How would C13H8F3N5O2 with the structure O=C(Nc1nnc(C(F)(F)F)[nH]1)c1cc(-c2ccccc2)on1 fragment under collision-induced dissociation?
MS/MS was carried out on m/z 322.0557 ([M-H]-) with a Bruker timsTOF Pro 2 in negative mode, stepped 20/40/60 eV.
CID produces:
strong (>30%): 144.046 [C9H6NO-] 177.003 [C4F3N4O-]
medium (5-30%): 102.034
weak (<5%): 126.035 [C9H4N-] 65.998 [C3NO-]
CCS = 179.6
